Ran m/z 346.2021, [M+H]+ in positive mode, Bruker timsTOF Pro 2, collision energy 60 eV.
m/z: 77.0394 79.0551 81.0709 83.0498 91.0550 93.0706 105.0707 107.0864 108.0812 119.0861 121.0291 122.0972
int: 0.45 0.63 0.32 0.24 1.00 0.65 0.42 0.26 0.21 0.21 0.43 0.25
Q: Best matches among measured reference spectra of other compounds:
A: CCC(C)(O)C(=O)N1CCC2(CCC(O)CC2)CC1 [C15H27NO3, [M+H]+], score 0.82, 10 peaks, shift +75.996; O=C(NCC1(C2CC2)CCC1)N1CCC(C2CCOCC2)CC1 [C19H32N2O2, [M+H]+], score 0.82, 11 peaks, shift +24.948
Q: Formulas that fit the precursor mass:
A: C20H27NO4 (+2.4 ppm), C18H24FN5O (-4.8 ppm), C10H29Cl2N9 (+7.3 ppm), C15H25F2N5O2 (-8.1 ppm), C18H26F3NO2 (+9.4 ppm); 27 CHNOPSFCl formulas within 10 ppm
Q: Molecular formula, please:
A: C20H27NO4
Q: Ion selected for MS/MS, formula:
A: C20H28NO4+
Q: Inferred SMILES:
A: c1cccc(OCCN2CC3(CCOCC3)C3CCCC32)c1C(=O)O
